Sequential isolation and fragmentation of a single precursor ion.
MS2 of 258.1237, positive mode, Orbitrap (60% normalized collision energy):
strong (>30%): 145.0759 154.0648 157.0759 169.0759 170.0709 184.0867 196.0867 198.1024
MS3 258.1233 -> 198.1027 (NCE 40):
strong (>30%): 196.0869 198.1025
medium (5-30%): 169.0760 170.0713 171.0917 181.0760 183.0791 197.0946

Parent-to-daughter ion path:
C14H16N3O2+ -(C2H4O2)-> C12H12N3+
- Adduct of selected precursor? [M+H]+
- Assigned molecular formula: C14H15N3O2
- Can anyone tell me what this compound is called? 3,6-Dicyclopropyl-1-methyl-1H-pyrazolo[3,4-b]pyridine-4-carboxylic acid
- Proposed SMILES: Cn1nc(C2CC2)c2c(C(=O)O)cc(C3CC3)nc21
